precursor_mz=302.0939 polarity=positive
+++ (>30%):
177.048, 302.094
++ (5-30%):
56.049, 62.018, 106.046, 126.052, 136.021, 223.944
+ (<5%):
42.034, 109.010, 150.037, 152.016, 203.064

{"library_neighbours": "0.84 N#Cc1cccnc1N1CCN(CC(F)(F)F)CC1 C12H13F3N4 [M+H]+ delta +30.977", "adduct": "[M+H]+", "candidate_formulas": "C16H16NO3P (-0.5 ppm), C13H14F3N3S (+1.9 ppm), C9H18Cl2FN5O (-2.1 ppm), C10H16ClN7S (-3.4 ppm), C9H13FN7O2P (+4.6 ppm); 23 CHNOPSFCl formulas within 5 ppm", "formula": "C13H14F3N3S", "fragments": "177.048 C9H9N2S+; 136.021 C7H6NS+; 126.052 C4H7F3N+; 106.046 C4H6F2N+; 56.049 C3H6N+", "smiles": "FC(F)(F)CN1CCN(c2nsc3ccccc23)CC1", "name": "3-[4-(2,2,2-trifluoroethyl)piperazin-1-yl]-1,2-benzothiazole", "instrument": "Orbitrap ID-X", "collision_energy": "stepped or merged NCE 20/45/60"}
